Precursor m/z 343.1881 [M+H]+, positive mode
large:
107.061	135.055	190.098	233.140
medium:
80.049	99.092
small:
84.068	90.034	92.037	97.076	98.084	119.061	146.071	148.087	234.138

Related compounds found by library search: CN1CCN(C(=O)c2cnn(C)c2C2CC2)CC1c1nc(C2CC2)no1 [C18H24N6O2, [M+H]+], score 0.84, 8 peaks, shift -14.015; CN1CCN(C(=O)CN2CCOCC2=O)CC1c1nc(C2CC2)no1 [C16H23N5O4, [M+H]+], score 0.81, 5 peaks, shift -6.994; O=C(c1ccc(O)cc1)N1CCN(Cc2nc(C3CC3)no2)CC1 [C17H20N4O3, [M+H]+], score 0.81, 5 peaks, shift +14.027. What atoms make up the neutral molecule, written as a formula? C17H22N6O2. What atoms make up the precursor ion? C17H23N6O2+. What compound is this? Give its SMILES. CN1CCN(C(=O)c2c[nH]nc2C2CC2)CC1c1nc(C2CC2)no1. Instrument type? Bruker timsTOF Pro 2. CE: stepped 20/40/60 eV. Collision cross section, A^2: 178.7.
